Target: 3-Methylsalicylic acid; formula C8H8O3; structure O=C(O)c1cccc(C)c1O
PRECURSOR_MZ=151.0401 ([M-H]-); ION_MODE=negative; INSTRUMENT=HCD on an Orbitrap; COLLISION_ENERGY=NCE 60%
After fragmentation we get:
106.0420 34 C7H6O-
107.0497 100 C7H7O-
138.0318 3 C7H6O3-
